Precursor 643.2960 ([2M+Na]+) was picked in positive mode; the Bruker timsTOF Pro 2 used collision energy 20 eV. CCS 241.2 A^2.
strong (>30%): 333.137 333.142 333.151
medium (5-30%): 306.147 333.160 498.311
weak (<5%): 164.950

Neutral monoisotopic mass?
310.1542
Which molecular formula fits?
C16H18N6O
